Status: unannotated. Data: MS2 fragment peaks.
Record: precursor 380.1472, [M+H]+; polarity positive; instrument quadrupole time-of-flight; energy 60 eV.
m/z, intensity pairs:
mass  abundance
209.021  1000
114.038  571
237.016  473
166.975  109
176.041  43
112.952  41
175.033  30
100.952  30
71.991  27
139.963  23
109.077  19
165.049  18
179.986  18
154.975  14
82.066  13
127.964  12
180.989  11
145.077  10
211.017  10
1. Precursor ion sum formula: C18H26N3O2S2+
2. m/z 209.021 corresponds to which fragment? C9H9N2S2+
3. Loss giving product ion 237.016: C8H17NO
4. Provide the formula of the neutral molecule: C18H25N3O2S2
5. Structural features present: amide, alcohol, aniline nitrogen, pyrrolidine, thiophene, thiazole
6. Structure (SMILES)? c1c(C(=O)N(CC2CCC2)C(C)CO)sc2nc(N3CCCC3)sc12
7. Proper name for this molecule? N-(cyclobutylmethyl)-N-(1-hydroxypropan-2-yl)-2-(pyrrolidin-1-yl)thieno[2,3-d][1,3]thiazole-5-carboxamide
